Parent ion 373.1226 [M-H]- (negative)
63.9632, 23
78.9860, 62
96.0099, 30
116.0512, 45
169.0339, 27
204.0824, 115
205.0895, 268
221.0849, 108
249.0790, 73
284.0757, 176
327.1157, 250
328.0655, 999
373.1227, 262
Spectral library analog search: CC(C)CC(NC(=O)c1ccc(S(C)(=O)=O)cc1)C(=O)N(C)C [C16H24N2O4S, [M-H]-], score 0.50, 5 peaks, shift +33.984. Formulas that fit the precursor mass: C19H22N2O4S (-0.4 ppm), C11H21ClF2N6O4 (+4.8 ppm), C12H27N2O7PS (+5.9 ppm); 111 CHNOPSFCl formulas within 10 ppm. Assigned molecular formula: C19H22N2O4S. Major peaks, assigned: 328.0655 C17H14NO4S-, 327.1157 C18H19N2O2S-, 284.0757 C16H14NO2S-, 249.0790 C16H11NO2-, 204.0824 C15H10N-. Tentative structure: Cc1ccc(C(=O)NC(C(=O)N(C)C)c2ccccc2)cc1S(C)(=O)=O. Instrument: Bruker timsTOF Pro 2. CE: stepped 20/40/60 eV. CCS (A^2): 195.2.
